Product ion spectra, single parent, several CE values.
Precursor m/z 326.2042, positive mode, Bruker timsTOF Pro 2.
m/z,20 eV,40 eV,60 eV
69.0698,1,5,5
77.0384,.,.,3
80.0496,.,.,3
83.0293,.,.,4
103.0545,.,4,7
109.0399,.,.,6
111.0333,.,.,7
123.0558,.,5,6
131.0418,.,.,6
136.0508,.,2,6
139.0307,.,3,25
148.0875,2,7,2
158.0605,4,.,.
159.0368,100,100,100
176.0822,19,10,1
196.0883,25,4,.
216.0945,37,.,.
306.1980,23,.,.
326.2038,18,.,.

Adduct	[M+H]+
Fragments	306.1980 C17H25FN3O+; 216.0945 C9H12F2N3O+; 196.0883 C9H11FN3O+; 176.0822 C9H10N3O+; 159.0368 C6H5F2N2O+; 139.0307 C6H4FN2O+
Formula	C17H25F2N3O
Smiles	C(F)(F)c1c(C(=O)N(C2CCC(CC)CC2)C2CC2)cnn1C
